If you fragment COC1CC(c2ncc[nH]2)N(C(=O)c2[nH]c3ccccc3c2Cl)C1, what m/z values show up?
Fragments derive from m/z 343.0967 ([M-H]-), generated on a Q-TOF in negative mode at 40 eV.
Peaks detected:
132.0560 6
150.0116 100
160.0513 6
193.0171 5
208.0516 4
232.0878 6
268.0649 3
307.1198 4
